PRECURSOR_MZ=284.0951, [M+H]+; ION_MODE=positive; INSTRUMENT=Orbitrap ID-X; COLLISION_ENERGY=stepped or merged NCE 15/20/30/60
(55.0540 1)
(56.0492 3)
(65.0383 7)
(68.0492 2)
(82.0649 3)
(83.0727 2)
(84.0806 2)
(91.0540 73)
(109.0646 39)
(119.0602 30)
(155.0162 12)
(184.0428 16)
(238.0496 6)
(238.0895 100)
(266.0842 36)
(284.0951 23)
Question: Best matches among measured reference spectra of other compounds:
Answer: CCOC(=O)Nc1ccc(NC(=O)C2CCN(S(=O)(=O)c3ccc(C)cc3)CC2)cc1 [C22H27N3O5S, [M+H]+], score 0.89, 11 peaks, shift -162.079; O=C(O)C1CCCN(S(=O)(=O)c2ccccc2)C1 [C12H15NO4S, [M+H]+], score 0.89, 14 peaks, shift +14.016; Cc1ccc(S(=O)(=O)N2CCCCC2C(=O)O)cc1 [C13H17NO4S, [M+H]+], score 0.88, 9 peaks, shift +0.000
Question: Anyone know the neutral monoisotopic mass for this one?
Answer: 283.0878
Question: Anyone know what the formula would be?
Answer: C13H17NO4S
Question: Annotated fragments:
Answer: 266.0842 C13H16NO3S+; 238.0895 C12H16NO2S+; 91.0540 C7H7+
Question: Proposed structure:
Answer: Cc1ccc(S(=O)(=O)N2CCCC(C(=O)O)C2)cc1
